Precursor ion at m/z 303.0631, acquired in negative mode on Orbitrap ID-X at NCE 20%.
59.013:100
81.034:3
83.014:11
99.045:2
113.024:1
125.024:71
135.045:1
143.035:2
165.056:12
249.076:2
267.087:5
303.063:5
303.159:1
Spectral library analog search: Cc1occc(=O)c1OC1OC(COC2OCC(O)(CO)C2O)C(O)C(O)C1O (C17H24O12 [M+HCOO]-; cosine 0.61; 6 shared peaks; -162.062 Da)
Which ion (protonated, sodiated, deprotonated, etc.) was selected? [M+Cl]-
Candidate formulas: C14H17FO2S (+1.4 ppm), C13H16O6 (-3.7 ppm), C9H12F4N4O (-3.8 ppm), C9H18ClFN4S (+4.6 ppm); 10 CHNOPSFCl formulas within 5 ppm
Suggest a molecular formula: C13H16O6
For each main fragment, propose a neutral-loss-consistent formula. 267.087 C13H15O6-, 165.056 C9H9O3-, 125.024 C6H5O3-, 83.014 C4H3O2-, 59.013 C2H3O2-
So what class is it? Gamma butyrolactones
Identify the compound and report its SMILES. O=C1CC(O)C(C(O)C(O)C(O)c2ccccc2)O1
Name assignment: (4R,5S)-4-hydroxy-5-[(1S,2R,3R)-1,2,3-trihydroxy-3-phenylpropyl]oxolan-2-one
